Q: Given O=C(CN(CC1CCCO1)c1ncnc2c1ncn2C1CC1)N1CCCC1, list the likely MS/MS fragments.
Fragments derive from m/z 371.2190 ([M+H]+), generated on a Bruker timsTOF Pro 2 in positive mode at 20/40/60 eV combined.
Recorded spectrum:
160.071 / 2%
161.083 / 2% C8H9N4+
188.094 / 21% C9H10N5+
190.110 / 11% C9H12N5+
202.109 / 7% C10H12N5+
214.110 / 5% C11H12N5+
228.125 / 24% C12H14N5+
272.152 / 100% C14H18N5O+
287.162 / 5% C14H19N6O+
300.146 / 95% C15H18N5O2+
371.220 / 43% C19H27N6O2+
CCS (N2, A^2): 190.5
